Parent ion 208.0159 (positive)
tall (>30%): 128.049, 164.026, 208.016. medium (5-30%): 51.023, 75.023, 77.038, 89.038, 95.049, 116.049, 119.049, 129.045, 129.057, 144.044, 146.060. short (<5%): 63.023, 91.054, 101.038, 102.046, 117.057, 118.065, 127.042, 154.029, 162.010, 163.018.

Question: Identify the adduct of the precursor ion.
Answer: [M+H]+
Question: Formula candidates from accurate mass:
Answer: C10H6ClNO2 (-0.4 ppm), C5H7Cl2N5 (+3.7 ppm), C6H4F3N3S (+4.0 ppm); 7 CHNOPSFCl formulas within 5 ppm
Question: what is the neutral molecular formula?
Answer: C10H6ClNO2
Question: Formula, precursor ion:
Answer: C10H7ClNO2+
Question: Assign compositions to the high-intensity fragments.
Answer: 164.026 C9H7ClN+; 144.044 C9H6NO+; 128.049 C9H6N+
Question: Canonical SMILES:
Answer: O=C(O)c1ccc(Cl)c2ncccc12
Question: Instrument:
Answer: Orbitrap ID-X, MSn scans merged into one pseudo-MS2
Question: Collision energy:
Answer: NCE 20/40/60 merged
